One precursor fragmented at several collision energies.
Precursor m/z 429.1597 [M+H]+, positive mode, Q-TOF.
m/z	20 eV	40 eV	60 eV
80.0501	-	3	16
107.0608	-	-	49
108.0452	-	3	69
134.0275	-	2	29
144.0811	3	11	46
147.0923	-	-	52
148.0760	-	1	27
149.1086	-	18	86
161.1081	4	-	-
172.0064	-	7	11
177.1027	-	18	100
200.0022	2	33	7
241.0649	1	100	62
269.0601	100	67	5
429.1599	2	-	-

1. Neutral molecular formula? C21H24N4O4S
2. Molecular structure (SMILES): O=C(Cn1cc(S(=O)(=O)N2CCCC2)ccc1=O)NCCc1c[nH]c2ccccc12
